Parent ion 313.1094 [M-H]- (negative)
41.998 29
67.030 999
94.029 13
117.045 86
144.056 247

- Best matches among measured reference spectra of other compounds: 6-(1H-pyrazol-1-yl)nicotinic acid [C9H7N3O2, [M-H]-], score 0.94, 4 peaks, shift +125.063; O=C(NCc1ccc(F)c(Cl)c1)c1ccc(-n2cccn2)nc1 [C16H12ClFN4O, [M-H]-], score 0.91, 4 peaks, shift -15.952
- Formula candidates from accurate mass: C19H14N4O (-0.3 ppm), C8H19FN6O4S (-1.8 ppm), C12H20F2O7 (-3.3 ppm); 25 CHNOPSFCl formulas within 5 ppm
- Elemental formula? C19H14N4O
- MS2 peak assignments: 144.056 C8H6N3-; 67.030 C3H3N2-
- Interpret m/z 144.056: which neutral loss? C11H7NO
- Suggested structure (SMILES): O=C(Nc1ccc2ccccc2c1)c1ccc(-n2cccn2)nc1
- MS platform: Orbitrap ID-X
- Collision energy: NCE 60%
